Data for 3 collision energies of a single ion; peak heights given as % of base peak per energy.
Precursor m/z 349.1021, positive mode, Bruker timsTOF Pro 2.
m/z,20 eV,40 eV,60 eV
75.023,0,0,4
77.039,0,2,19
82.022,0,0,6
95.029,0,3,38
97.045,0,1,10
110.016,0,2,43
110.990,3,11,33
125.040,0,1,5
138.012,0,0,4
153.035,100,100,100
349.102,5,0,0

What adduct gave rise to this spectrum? [M+H]+
Give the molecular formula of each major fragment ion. 153.035 C8H6FO2+; 110.990 C5H3OS+; 110.016 C6H3FO+; 97.045 C6H6F+; 95.029 C6H4F+; 77.039 C6H5+
Q: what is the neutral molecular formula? C17H17FN2O3S
Annotated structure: O=C(c1ccc(OC)cc1F)N1CCN(C(=O)c2cccs2)CC1
Q: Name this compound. 1-(2-fluoro-4-methoxybenzoyl)-4-(thiophene-2-carbonyl)piperazine
